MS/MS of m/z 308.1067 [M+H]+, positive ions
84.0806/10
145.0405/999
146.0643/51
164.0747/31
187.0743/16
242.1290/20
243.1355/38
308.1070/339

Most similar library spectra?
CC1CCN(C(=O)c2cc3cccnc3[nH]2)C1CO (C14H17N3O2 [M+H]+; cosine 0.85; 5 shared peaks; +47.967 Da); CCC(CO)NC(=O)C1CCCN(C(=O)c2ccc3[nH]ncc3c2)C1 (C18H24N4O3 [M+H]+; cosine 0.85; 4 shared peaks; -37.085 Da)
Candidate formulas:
C22H13NO (-0.9 ppm), C14H17N3O3S (+1.2 ppm), C10H21F3NO2PS (+3.8 ppm), C10H17N3O8 (-7.0 ppm); 47 CHNOPSFCl formulas within 10 ppm
Empirical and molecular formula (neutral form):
C14H17N3O3S
Please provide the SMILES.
O=S1(=O)CCN(C(=O)c2n[nH]c3ccccc23)CC1(C)C
Instrument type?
Bruker timsTOF Pro 2
CE:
20 eV
Collision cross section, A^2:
168.5
